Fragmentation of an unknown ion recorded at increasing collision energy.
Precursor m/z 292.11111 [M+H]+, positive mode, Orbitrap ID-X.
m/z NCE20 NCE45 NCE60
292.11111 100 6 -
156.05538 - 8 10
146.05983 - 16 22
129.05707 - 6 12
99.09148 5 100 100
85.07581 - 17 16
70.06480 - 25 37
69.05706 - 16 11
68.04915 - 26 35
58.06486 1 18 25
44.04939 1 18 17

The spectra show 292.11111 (C14H18N3O2S+) as the strongest signal at low energy, with 99.09148 (C5H11N2+) taking its place at high energy.
{"fragments": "129.05707 C9H7N+; 99.09148 C5H11N2+; 85.07581 C4H9N2+; 70.06480 C4H8N+; 69.05706 C4H7N+; 68.04915 C4H6N+; 58.06486 C3H8N+; 44.04939 C2H6N+", "formula": "C14H17N3O2S", "smiles": "O=S(=O)(c1cccc2cnccc12)N1CCCNCC1", "name": "Fasudil"}
